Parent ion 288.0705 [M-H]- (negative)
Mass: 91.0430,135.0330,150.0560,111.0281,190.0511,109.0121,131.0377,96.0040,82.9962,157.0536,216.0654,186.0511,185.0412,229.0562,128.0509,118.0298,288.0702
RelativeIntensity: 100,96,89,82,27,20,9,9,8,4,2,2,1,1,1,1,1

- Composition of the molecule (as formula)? C15H15NO3S
- What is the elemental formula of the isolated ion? C15H14NO3S-
- If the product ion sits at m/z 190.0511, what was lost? C5H6S
- Annotated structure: COC(=O)c1cccc(NC(=O)CCc2cccs2)c1
- Compound: methyl 3-[3-(thiophen-2-yl)propanamido]benzoate
- Which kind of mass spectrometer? Bruker timsTOF Pro 2
- Collision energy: 40 eV
- Collision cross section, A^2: 173.2
